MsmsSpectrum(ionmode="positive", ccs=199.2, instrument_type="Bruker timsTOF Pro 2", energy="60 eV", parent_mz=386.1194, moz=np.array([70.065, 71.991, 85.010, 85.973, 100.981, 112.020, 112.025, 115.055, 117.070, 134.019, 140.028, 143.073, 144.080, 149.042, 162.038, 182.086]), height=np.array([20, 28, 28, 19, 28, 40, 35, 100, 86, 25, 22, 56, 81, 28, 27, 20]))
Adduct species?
[M+Na]+
Which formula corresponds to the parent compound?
C20H15F2N5
Elemental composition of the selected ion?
C20H15F2N5Na+
Can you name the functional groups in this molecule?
benzene ring, aryl fluoride
Annotation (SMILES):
Fc1ccccc1-c1nnc2ccc(N3CCc4c(F)cccc4C3)nn12
